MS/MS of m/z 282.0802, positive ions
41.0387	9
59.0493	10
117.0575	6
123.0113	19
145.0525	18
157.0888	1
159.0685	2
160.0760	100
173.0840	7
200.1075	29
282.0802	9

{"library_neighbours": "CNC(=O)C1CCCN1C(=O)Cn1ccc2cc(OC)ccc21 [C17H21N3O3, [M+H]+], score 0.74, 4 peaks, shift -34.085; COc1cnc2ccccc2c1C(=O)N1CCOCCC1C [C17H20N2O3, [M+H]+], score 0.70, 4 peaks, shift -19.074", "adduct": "[M]+", "formula": "C13H16NO4S+", "smiles": "COc1ccc2c(ccc[n+]2CCCS(=O)(=O)O)c1", "instrument": "Orbitrap ID-X", "collision_energy": "NCE 45"}
